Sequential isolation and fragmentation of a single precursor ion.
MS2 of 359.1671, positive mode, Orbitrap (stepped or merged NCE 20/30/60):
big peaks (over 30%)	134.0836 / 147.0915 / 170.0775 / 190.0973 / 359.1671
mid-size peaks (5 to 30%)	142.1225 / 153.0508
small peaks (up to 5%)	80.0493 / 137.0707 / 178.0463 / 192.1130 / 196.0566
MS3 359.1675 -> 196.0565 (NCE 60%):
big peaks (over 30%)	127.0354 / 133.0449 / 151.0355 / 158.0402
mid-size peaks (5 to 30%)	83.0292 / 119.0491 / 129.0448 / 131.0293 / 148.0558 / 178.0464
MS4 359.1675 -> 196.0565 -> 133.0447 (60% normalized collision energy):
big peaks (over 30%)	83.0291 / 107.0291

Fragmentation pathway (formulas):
C19H21F2N4O+ -(C9H13N3)-> C10H8F2NO+ -(CH2FNO)-> C9H6F+
ADDUCT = [M+H]+
FORMULA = C19H20F2N4O
SMILES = O=C(NCCc1cnc(C2CC2)nc1)N1CCc2c(F)ccc(F)c2C1
